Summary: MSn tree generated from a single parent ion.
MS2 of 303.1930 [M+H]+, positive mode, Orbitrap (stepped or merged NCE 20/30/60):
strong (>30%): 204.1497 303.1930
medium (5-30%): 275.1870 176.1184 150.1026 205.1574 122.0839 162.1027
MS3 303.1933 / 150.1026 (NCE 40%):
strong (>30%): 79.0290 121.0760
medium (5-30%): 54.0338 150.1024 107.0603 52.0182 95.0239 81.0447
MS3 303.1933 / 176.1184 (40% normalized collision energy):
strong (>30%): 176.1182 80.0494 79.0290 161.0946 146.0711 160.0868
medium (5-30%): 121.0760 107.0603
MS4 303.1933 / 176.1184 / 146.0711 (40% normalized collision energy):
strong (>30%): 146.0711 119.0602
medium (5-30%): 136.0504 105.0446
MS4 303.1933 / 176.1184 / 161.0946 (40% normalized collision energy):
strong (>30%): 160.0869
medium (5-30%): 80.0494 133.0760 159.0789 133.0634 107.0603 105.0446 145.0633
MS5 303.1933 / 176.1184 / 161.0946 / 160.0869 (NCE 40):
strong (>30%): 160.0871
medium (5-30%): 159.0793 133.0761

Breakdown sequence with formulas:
C15H23N6O+, minus C7H11N3O gives C8H12N3+
C15H23N6O+, minus C5H9N3O gives C10H14N3+, minus C2H6 gives C8H8N3+
C15H23N6O+, minus C5H9N3O gives C10H14N3+, minus CH3 gives C9H11N3+, minus H gives C9H10N3+
FORMULA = C15H22N6O
NAME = (1-{1-[2-(propan-2-yl)pyrimidin-4-yl]piperidin-3-yl}-1H-1,2,3-triazol-4-yl)methanol
SMILES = CC(C)c1nccc(N2CCCC(n3cc(CO)nn3)C2)n1
